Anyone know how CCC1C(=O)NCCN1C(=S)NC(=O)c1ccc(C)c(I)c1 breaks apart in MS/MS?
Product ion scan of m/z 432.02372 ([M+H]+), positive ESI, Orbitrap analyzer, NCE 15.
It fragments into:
large [above 30% of base peak]: 143.06350,171.05851,244.94578 | medium [5-30%]: 129.10201,346.97050,404.02862,432.02304 | small [below 5%]: 103.03223
